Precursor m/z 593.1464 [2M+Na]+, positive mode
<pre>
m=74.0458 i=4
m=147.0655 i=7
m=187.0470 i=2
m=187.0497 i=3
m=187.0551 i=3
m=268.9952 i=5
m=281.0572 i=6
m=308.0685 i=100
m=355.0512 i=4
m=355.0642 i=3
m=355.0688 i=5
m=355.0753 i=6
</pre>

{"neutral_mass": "285.0783", "formula": "C11H15N3O4S", "smiles": "O=S1(=O)CCCN1CCNC(=O)c1cccnc1O", "instrument": "Bruker timsTOF Pro 2", "collision_energy": "20/40/60 eV combined"}
